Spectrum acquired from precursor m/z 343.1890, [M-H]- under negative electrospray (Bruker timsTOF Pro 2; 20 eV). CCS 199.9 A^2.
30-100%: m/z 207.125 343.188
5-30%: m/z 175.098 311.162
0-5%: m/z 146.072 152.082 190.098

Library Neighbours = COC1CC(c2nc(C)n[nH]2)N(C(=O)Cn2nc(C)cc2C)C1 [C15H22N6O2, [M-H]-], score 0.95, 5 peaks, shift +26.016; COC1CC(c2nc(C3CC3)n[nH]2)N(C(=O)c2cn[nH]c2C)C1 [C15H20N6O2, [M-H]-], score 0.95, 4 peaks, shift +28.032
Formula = C17H24N6O2
Fragments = 311.162 C16H19N6O-, 207.125 C10H15N4O-, 175.098 C9H11N4-
Groups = amide; methoxy; pyrrolidine; pyrazole
Smiles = COC1CC(c2nc(C3CC3)n[nH]2)N(C(=O)Cn2nc(C)cc2C)C1
